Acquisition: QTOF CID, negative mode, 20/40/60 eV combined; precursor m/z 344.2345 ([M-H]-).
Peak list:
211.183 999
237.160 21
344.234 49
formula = C20H31N3O2
rdbe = 7
smiles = CC(C)CC1(CNC(=O)CNC(=O)NCc2ccccc2)CCCC1
name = 2-[(benzylcarbamoyl)amino]-N-{[1-(2-methylpropyl)cyclopentyl]methyl}acetamide
